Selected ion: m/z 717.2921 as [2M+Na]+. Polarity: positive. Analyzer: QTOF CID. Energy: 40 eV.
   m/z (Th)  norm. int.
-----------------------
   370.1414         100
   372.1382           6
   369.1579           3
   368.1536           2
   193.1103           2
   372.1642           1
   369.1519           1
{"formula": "C17H22ClN5O", "precursor_ion": "C34H44Cl2N10NaO2+", "smiles": "n1nc2n(c1CCNC(=O)c1cc(Cl)ccc1NCC)CCCC2"}
